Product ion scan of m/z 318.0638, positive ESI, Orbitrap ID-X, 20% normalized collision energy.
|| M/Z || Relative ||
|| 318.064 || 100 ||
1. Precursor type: [M+H]+
2. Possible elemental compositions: C15H12ClN3O3 (-0.6 ppm), C12H16Cl2F3NO (+1.3 ppm), C9H13F2NO9 (+2.2 ppm), C8H18Cl2N5O2P (-3.1 ppm), C9H16FNO8S (-4.9 ppm); 31 CHNOPSFCl formulas within 5 ppm
3. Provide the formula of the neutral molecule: C15H12ClN3O3
